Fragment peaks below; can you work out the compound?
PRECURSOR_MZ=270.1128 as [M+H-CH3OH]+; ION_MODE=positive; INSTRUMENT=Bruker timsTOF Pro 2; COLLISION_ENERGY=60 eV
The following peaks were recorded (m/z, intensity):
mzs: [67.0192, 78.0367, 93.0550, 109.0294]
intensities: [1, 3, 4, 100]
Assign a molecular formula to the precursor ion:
C16H16NO3+
For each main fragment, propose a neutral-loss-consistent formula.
109.0294 C6H5O2+
What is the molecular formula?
C17H19NO4
Structural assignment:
COC(=O)CCN(C(=O)c1ccoc1C)c1ccccc1C
